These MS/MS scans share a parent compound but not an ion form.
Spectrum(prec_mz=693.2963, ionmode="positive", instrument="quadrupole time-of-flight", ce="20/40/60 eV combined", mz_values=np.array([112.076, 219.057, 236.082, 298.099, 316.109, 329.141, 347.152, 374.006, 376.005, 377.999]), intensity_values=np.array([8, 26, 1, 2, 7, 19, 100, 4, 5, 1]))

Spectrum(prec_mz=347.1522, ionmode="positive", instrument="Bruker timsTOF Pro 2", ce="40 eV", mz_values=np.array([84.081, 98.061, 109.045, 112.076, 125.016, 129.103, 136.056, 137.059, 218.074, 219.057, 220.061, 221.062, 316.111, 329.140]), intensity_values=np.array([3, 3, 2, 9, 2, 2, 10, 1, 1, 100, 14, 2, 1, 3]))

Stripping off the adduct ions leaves 346.1445 from 693.2963 as [2M+H]+; 346.1449 from 347.1522 as [M+H]+.
Which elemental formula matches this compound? C17H19FN4O3
Interpreted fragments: from the [2M+H]+ precursor, 347.152 C17H20FN4O3+; 329.141 C17H18FN4O2+; 316.109 C16H15FN3O3+; 219.057 C11H8FN2O2+; 112.076 C6H10NO+
Resolved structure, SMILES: Cc1ccc(F)c(-n2cc(O)c(C(=O)NC3CCC(=O)N(C)C3)n2)c1
